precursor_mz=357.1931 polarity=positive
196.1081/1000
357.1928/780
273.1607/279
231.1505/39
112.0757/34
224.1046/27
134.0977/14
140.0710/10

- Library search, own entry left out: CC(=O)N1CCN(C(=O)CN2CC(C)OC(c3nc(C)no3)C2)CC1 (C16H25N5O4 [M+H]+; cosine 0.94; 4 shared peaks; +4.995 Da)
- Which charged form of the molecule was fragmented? [M+H]+
- Formula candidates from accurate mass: C19H24N4O3 (+2.8 ppm), C17H21FN8 (-4.2 ppm), C13H29FN4O4S (-9.9 ppm); 49 CHNOPSFCl formulas within 10 ppm
- Formula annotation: C19H24N4O3
- MS2 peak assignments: 273.1607 C16H21N2O2+; 231.1505 C14H19N2O+; 196.1081 C9H14N3O2+; 112.0757 C6H10NO+
- How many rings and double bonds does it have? 10
- SMILES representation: c1ccc2c(c1)CN(C(=O)CN1CC(C)OC(c3nnc(C)o3)C1)CC2
- Which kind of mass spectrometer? Bruker timsTOF Pro 2
- CE: 20 eV
- Collision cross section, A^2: 187.7
